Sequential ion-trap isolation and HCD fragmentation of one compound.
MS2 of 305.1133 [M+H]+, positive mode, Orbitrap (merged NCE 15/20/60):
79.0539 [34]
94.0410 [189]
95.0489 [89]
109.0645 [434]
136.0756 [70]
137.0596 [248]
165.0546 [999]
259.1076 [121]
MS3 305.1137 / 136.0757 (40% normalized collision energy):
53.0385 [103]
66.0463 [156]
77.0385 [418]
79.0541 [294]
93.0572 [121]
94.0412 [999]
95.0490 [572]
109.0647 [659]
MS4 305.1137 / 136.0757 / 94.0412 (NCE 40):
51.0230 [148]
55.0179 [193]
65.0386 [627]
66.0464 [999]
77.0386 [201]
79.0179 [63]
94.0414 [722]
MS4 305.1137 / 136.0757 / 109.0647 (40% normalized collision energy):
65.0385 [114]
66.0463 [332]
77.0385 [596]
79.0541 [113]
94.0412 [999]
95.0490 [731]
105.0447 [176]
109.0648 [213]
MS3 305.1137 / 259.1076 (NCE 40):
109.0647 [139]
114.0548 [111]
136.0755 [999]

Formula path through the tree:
C15H17N2O5+, minus C7H7NO4 gives C8H10NO+, minus C2H4N gives C6H6O+
C15H17N2O5+, minus C7H7NO4 gives C8H10NO+, minus CHN gives C7H9O+
C15H17N2O5+, minus CH2O2 gives C14H15N2O3+
Formula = C15H16N2O5
Smiles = COc1ccc(C(NC(=O)Cc2cc(C)on2)C(=O)O)cc1
